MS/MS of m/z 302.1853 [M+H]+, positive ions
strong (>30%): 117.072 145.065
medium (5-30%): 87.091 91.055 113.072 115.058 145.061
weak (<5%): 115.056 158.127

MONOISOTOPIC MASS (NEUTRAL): 301.1790
Write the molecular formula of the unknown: C17H23N3O2
What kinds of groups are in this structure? secondary amine, urea, benzene ring, pyrrolidine, furan
Report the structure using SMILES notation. CCNC(=O)N1CCC(NC(C)c2cc3ccccc3o2)C1
What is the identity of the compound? 3-{[1-(1-benzofuran-2-yl)ethyl]amino}-N-ethylpyrrolidine-1-carboxamide
MS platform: Bruker timsTOF Pro 2
Collision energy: 40 eV
CCS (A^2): 256.2
